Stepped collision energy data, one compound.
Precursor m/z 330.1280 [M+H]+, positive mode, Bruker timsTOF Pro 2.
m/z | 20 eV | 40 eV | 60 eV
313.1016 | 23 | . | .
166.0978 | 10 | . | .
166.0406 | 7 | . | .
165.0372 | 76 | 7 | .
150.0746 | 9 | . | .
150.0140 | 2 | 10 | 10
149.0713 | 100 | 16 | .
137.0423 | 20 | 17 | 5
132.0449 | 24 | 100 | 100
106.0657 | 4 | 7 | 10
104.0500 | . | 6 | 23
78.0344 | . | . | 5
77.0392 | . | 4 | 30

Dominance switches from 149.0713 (C8H9N2O+) to 132.0449 (C8H6NO+) across the collision energy range.
What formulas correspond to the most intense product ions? 313.1016 C17H17N2O2S+; 165.0372 C9H9OS+; 149.0713 C8H9N2O+; 137.0423 C8H9S+; 132.0449 C8H6NO+; 104.0500 C7H6N+; 77.0392 C6H5+. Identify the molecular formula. C17H19N3O2S. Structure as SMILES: Cc1ccc(C2CC2C(=O)NCc2cccc(NC(N)=O)c2)s1.
